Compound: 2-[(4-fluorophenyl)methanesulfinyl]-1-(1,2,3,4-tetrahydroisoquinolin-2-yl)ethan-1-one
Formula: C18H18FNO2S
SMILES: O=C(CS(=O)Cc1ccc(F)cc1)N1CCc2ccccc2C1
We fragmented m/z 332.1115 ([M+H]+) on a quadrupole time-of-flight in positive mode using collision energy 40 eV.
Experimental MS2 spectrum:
#1 83.0293; 5
#2 109.0453; 100 (C7H6F+)
#3 132.0814; 5
#4 175.0994; 2 (C11H13NO+)
Collision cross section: 168.2
